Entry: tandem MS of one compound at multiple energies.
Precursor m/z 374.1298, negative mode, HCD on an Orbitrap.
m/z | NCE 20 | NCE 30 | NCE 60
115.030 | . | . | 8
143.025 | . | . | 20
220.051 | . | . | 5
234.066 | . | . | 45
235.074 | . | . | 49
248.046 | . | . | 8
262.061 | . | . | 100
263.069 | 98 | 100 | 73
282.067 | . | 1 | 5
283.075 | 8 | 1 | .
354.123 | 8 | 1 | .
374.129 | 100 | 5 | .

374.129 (C22H17FN3O2-) dominates at low energy and 262.061 (C15H8N3O2-) at high energy.
Question: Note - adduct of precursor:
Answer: [M-H]-
Question: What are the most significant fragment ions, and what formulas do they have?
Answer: 263.069 C15H9N3O2-, 262.061 C15H8N3O2-, 234.066 C14H8N3O-, 143.025 C8H3N2O-
Question: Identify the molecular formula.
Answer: C22H18FN3O2
Question: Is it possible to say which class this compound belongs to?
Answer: Benzodiazines
Question: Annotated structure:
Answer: Cc1cc(F)c(Nc2ncnc3cc(OCc4ccccc4)ccc23)cc1O
